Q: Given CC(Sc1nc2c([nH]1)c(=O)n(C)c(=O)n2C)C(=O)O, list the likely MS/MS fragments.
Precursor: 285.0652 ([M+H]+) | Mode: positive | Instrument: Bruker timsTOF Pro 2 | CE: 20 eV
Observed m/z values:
211.029   11 "C7H7N4O2S+"; 212.036   16; 239.060   100 "C9H11N4O2S+"; 241.056   5; 267.056   71 "C10H11N4O3S+"; 269.051   4; 285.066   44 "C10H13N4O4S+"
CCS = 160.8
